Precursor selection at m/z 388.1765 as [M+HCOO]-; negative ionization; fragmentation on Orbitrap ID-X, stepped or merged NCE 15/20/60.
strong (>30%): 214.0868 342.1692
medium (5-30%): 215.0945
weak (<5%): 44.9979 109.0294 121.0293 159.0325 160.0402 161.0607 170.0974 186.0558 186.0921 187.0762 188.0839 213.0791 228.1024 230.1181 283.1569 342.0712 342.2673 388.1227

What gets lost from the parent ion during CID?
CH2O2 (formic acid from the adduct) to 342.1692
What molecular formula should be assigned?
C20H25NO4
Based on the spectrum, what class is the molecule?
Benzenoids > Phenol ethers > Anisoles
What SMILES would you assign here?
COc1ccc(C2(C#N)CCC(C(=O)O)CC2)cc1OC1CCCC1
Name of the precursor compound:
Cilomilast
